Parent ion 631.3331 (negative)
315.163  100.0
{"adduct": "[2M-H]-", "formula": "C17H21FN4O", "instrument": "Bruker timsTOF Pro 2", "collision_energy": "20 eV", "ccs": "245.8"}
